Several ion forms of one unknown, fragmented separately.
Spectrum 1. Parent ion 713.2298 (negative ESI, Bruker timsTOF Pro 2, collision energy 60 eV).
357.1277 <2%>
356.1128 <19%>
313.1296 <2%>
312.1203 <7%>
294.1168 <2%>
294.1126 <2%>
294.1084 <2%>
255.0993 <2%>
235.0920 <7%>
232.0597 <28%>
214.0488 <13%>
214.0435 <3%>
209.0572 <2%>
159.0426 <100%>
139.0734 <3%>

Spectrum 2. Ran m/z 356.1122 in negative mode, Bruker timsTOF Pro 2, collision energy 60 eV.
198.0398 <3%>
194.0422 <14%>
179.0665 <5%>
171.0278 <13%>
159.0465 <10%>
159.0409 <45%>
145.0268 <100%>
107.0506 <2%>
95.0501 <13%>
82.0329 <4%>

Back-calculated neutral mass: 357.1185 from 713.2298 as [2M-H]-; 357.1195 from 356.1122 as [M-H]-.
{"formula": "C17H18F3NO4", "fragments": "from the [M-H]- precursor, 194.0422 C10H6F2NO-; 159.0409 C8H6F3-; 145.0268 C7H4F3-; 95.0501 C6H7O-", "smiles": "O=C(O)CN(Cc1ccc(C(F)(F)F)cc1)C(=O)C1CC2CCC1O2"}
